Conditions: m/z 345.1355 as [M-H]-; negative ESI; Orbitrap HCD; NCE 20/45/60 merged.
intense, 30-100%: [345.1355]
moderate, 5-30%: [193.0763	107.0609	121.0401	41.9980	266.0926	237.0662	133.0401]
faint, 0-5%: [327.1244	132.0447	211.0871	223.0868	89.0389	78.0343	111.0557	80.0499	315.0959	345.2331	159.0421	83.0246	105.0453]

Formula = C20H18N4O2
Smiles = C(=O)(Nc1cc(C)ccn1)c1cccc(NC(=O)c2cccnc2)c1C
